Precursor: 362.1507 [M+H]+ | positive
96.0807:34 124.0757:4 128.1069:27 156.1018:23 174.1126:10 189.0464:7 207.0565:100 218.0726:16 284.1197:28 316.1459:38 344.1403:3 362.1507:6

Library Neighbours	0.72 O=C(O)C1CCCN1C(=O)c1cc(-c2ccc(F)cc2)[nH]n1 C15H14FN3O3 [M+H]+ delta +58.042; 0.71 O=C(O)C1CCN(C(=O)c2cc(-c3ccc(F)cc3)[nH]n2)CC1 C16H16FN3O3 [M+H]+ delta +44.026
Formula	C18H20FN3O4
Neutral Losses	CH2O2 (formic acid (or H2O + CO)) to 316.1459
Smiles	C(=O)(c1cc(-c2ccc(F)cc2)n[nH]1)N1CCC(COC)(C(=O)O)CC1
Instrument	Orbitrap ID-X
Collision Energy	NCE 30%
